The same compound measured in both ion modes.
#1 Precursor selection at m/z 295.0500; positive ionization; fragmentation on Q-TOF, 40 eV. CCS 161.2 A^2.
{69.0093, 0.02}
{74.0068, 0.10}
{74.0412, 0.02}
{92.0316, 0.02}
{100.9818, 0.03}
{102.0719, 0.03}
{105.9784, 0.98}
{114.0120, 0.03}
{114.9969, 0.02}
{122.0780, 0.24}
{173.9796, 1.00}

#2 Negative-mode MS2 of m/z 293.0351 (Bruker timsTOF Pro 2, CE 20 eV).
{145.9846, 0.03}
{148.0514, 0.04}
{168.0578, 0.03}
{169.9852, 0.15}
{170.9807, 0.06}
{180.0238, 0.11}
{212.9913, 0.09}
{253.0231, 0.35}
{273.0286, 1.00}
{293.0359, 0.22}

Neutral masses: 294.0427 from 295.0500 as [M+H]+, 294.0424 from 293.0351 as [M-H]-.
FORMULA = C9H12F2N4OS2
FRAGMENTS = from the [M-H]- precursor, 273.0286 C9H10FN4OS2-, 253.0231 C9H9N4OS2-, 212.9913 C6H5N4OS2-, 180.0238 C7H6N3OS-, 170.9807 C4H3N4S2-
SMILES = CSc1nsc(NC(=O)N(CC(F)F)C2CC2)n1
